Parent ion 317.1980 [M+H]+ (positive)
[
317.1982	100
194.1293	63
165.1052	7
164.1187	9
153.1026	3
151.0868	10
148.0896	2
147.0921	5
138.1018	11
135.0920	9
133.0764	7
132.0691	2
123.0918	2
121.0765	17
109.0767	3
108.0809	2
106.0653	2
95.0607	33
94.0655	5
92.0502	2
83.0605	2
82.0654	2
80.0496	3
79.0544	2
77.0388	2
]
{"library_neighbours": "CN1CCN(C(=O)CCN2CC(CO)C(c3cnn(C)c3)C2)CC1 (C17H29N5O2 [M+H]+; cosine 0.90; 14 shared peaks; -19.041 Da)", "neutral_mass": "316.1899", "formula": "C17H24N4O2", "smiles": "Cn1cc(C2CN(Cc3noc4c3CCCC4)CC2CO)cn1", "instrument": "Bruker timsTOF Pro 2", "collision_energy": "stepped 20/40/60 eV", "ccs": "182.1"}
